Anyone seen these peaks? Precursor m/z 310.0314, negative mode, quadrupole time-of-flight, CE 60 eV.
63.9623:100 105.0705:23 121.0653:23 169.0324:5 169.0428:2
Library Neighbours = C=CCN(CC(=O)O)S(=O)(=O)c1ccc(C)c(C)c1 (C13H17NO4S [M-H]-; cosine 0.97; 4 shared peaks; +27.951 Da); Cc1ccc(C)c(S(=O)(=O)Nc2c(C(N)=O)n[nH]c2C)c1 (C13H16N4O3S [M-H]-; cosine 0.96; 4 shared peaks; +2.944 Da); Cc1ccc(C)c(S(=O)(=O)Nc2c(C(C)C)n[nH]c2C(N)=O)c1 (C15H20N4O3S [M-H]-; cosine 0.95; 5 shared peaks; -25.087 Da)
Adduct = [M-H]-
Formula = C14H14ClNO3S
Smiles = c1cc(C)c(S(=O)(=O)Nc2cc(Cl)ccc2O)cc1C
